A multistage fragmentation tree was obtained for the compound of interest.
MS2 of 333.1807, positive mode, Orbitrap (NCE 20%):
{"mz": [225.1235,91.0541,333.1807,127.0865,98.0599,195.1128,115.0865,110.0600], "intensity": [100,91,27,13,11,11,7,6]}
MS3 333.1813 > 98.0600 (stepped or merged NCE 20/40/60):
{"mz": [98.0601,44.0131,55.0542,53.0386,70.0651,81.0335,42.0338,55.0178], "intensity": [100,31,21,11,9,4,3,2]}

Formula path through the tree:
C18H25N2O4+ -(C13H17NO3)-> C5H8NO+
- Ion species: [M+H]+
- Formula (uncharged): C18H24N2O4
- Give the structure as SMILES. NC(=O)CC1CN(C(=O)C2(OCc3ccccc3)CCOCC2)C1
